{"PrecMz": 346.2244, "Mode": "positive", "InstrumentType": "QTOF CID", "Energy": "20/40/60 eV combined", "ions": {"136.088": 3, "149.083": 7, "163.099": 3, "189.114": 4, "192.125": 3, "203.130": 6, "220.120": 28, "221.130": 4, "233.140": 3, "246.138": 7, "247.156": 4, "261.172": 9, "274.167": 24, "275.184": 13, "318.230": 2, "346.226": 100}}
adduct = [M+H]+
formula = C18H27N5O2
smiles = CN1CCN(c2cc(N3CCC(OC4CCC4)CC3)ncn2)CC1=O
